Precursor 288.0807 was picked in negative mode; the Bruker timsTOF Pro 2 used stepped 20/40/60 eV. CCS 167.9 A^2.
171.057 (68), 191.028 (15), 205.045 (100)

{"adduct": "[M-H]-", "formula": "C14H15N3O2S", "fragments": "205.045 C10H9N2OS-, 191.028 C9H7N2OS-", "smiles": "C=CCNC(=O)COc1ncnc2sc3c(c12)CCC3"}
